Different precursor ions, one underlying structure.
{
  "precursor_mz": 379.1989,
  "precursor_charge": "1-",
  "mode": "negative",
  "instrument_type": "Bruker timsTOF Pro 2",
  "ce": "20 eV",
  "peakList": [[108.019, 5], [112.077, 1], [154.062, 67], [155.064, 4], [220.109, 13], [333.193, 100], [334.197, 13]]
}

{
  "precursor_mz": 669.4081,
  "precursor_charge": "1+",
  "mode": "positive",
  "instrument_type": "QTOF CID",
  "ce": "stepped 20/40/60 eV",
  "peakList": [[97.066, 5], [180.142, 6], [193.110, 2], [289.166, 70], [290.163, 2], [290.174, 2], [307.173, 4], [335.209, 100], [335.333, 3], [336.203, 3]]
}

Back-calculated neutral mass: 334.2007 from 379.1989 as [M+HCOO]-; 334.2004 from 669.4081 as [2M+H]+.
{"formula": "C17H26N4O3", "fragments": "from the [2M+H]+ precursor, 335.209 C17H27N4O3+; 289.166 C15H21N4O2+; 97.066 C6H9O+", "smiles": "CCOC(=O)c1ncn(C2CCN(C(=O)C3CC3CC)CC2)c1N"}
